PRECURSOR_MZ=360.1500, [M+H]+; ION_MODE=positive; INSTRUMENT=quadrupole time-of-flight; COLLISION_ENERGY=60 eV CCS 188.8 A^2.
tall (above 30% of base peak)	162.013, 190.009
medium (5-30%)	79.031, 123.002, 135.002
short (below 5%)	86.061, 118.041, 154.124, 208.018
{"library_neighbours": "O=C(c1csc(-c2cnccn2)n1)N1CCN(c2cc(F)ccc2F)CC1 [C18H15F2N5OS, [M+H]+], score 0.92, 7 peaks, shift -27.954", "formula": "C17H21N5O2S", "smiles": "CC1C(N2CCOCC2)CCN1C(=O)c1csc(-c2cnccn2)n1"}
